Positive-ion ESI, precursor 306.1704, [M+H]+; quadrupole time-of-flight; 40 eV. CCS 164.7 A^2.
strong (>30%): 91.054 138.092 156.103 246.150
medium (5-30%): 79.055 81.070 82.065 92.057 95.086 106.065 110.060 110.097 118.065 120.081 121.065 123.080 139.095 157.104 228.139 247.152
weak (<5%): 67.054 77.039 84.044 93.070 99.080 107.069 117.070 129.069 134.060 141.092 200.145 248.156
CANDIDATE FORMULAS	C17H23NO4 (+1.4 ppm), C15H25F2NOS (+2.1 ppm), C18H19N5 (-3.0 ppm), C15H28FNS2 (-5.2 ppm), C15H20FN5O (-6.8 ppm); 18 CHNOPSFCl formulas within 10 ppm
FORMULA	C17H23NO4
FRAGMENTS	246.150 C15H20NO2+; 156.103 C8H14NO2+; 138.092 C8H12NO+; 120.081 C8H10N+; 106.065 C7H8N+; 95.086 C7H11+; 91.054 C7H7+; 81.070 C6H9+
DIAGNOSTIC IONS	91.054 = benzyl/tropylium
GROUPS	carboxylic acid; amide; methoxy; benzene ring; piperidine
SMILES	COC(C(=O)N1CCCCC1CCC(=O)O)c1ccccc1
